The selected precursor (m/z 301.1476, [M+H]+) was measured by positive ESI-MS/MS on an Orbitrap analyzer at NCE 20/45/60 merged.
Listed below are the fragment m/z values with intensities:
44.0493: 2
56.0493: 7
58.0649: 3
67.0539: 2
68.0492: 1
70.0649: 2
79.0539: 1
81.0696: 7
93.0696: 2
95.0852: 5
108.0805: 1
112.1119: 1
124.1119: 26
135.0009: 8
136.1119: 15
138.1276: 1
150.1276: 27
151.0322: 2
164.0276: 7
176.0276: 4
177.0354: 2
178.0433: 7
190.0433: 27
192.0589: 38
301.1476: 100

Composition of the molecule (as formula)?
C16H20N4S
Assigned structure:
c1nc(N2CC(N3CC4CCCC4C3)C2)c2ccsc2n1
